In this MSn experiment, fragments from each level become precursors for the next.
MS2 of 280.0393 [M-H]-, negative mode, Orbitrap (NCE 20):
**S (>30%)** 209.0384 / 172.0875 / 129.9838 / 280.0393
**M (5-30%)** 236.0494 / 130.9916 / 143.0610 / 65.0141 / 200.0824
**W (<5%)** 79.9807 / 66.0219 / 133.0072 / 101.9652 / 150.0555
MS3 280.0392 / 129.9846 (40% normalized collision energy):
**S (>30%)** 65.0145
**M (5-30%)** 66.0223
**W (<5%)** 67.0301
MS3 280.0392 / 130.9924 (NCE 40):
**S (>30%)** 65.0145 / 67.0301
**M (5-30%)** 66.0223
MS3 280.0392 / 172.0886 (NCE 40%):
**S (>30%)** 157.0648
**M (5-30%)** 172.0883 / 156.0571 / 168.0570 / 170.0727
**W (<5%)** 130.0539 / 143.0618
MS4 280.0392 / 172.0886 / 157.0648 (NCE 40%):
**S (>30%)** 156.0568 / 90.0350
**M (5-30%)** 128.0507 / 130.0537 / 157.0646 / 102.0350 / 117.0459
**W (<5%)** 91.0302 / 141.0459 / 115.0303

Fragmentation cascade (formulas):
C11H10N3O4S-, minus C8H8NO2 gives C3H2N2O2S-
C11H10N3O4S-, minus C8H7NO2 gives C3H3N2O2S-
Neutral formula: C11H11N3O4S. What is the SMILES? CN(c1ccccc1C(=O)O)S(=O)(=O)c1cn[nH]c1.
